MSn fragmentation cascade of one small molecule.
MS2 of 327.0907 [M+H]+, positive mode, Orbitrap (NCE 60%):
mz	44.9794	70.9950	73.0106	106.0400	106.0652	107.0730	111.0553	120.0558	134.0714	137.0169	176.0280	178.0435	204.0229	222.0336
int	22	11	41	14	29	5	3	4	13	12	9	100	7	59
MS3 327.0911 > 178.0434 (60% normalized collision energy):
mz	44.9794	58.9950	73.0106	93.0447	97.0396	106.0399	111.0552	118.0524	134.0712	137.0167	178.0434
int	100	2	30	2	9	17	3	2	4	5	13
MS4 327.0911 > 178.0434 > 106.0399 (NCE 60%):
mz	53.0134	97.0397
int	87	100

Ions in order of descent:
C16H15N4O2S+ -(C8H7NO2)-> C8H8N3S+
Formula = C16H14N4O2S
Smiles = Cc1nc(-c2ncccn2)sc1C(=O)OC(C)c1ccncc1
